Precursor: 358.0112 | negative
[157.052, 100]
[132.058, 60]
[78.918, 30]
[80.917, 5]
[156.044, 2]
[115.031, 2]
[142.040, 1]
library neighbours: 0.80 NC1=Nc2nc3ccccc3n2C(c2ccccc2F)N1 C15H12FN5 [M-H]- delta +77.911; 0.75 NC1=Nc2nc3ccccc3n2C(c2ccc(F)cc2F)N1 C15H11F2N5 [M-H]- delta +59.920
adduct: [M-H]-
formula: C15H11BrFN5
fragments: 157.052 C8H5N4-; 78.918 Br-
smiles: NC1=Nc2nc3ccccc3n2C(c2ccc(Br)cc2F)N1
instrument: Bruker timsTOF Pro 2
collision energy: 60 eV
ccs: 171.4
